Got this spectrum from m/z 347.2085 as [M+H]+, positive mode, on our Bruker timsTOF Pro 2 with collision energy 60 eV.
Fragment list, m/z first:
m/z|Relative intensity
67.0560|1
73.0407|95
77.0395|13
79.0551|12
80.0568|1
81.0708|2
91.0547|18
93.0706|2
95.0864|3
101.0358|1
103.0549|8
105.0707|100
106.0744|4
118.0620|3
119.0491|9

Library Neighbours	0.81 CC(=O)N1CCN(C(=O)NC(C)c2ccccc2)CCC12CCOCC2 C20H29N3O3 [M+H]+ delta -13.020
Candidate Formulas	C18H26N4O3 (+2.1 ppm), C16H28F2N4S (+2.7 ppm), C13H26F4N4O2 (+5.9 ppm); 28 CHNOPSFCl formulas within 10 ppm
Formula	C18H26N4O3
Fragments	119.0491 C8H7O+; 105.0707 C8H9+; 103.0549 C8H7+; 91.0547 C7H7+; 79.0551 C6H7+; 77.0395 C6H5+; 73.0407 C2H5N2O+
Smiles	Cc1ccccc1C1(CNC(=O)NC(C(N)=O)C(N)=O)CCCCC1
